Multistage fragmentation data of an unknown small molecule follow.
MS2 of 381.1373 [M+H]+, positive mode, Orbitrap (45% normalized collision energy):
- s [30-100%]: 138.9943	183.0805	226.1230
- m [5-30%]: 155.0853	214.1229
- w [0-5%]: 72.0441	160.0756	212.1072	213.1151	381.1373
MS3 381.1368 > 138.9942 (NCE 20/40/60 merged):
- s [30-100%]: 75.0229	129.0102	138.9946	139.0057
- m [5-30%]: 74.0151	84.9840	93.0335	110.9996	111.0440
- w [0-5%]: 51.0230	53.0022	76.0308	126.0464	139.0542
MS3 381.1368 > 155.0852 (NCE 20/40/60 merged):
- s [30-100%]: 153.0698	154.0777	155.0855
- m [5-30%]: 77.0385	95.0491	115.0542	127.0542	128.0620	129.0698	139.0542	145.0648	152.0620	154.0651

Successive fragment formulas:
C22H22ClN2O2+ -(C15H18N2O)-> C7H4ClO+
C22H22ClN2O2+ -(C10H11ClN2O2)-> C12H11+
FORMULA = C22H21ClN2O2
CLASS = Benzoyl derivatives
SMILES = O=C(c1ccc(Cl)cc1)N1CCC(=Cc2ccc(C3=NCCO3)cc2)CC1
